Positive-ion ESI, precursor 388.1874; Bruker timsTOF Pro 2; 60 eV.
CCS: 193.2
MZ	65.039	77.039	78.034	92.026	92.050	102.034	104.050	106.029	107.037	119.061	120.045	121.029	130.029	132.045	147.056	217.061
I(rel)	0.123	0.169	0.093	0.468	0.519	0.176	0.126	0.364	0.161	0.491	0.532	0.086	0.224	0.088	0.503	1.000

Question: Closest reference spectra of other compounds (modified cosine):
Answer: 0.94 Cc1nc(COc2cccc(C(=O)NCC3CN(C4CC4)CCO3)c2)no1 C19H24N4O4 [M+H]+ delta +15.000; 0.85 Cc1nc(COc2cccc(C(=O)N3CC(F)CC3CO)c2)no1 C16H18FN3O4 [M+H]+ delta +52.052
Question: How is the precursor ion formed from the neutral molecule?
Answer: [M+H]+
Question: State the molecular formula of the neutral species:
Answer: C20H25N3O5
Question: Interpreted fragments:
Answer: 217.061 C11H9N2O3+, 147.056 C8H7N2O+, 130.029 C8H4NO+, 120.045 C7H6NO+, 106.029 C6H4NO+, 102.034 C7H4N+, 92.050 C6H6N+, 77.039 C6H5+
Question: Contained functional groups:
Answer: amide; benzene ring; morpholine
Question: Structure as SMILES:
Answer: Cc1nc(COc2cccc(C(=O)N3CC(C)OC4(CCOCC4)C3)c2)no1
